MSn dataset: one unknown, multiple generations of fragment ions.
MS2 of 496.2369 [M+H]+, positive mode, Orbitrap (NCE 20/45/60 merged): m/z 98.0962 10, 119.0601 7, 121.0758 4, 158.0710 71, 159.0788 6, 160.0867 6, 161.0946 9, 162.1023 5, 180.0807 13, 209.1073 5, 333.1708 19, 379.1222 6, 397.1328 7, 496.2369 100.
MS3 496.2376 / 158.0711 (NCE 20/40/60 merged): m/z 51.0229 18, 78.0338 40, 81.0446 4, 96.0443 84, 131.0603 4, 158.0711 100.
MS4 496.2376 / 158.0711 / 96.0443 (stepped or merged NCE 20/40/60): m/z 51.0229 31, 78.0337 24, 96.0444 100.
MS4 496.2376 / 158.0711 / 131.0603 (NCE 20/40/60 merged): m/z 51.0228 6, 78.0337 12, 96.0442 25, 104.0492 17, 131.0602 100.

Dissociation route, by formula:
C26H34N5O3S+, minus C17H26N2O3S gives C9H8N3+, minus CHN gives C8H7N2+
1. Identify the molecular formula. C26H33N5O3S
2. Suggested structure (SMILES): C(CC(=O)N1CCN(c2ccccn2)CC1)n1ccc2cc(S(=O)(=O)N3CCC(C)CC3)ccc21
3. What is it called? 3-{5-[(4-METHYLPIPERIDIN-1-YL)SULFONYL]-1H-INDOL-1-YL}-1-[4-(PYRIDIN-2-YL)PIPERAZIN-1-YL]PROPAN-1-ONE
